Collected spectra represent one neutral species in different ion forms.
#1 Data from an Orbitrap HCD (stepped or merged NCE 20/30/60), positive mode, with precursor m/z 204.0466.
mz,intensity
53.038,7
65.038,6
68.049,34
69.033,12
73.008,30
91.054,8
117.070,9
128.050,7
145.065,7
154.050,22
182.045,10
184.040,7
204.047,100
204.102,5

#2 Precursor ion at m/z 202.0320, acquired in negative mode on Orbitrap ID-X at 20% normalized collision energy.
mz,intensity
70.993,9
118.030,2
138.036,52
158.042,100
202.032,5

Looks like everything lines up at 203.0393 from 204.0466 as [M+H]+; 203.0393 from 202.0320 as [M-H]- neutral.
Elemental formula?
C8H7F2NO3
Annotate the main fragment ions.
from the [M+H]+ precursor, 184.040 C8H7FNO3+; 154.050 C7H8NO3+; 128.050 C6H7FNO+
What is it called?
2-cyclopropyl-4-(difluoromethyl)-1,3-oxazole-5-carboxylic acid
Report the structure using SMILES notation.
C(F)(F)c1nc(C2CC2)oc1C(=O)O
